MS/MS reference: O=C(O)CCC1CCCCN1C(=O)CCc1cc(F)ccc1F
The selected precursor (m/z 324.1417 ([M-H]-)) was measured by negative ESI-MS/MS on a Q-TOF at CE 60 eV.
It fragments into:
M/Z | Relative intensity | annotation
73.0079 | 8 | C6H-
75.0232 | 4 | C6H3-
93.0145 | 100 | C6H2F-
101.0392 | 11 | C8H5-
110.0972 | 37 | C7H12N-
113.0202 | 41 | C6H3F2-
118.9966 | 3 | 
119.0292 | 4 | C8H4F-
134.0361 | 4 | 
136.0771 | 7 | C8H10NO-
138.0915 | 11 | C8H12NO-
148.0569 | 5 | C9H7FN-
156.1031 | 73 | C8H14NO2-
157.1108 | 3 | C8H15NO2-
162.0369 | 9 | 
164.0504 | 4 | 
CCS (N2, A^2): 186.8
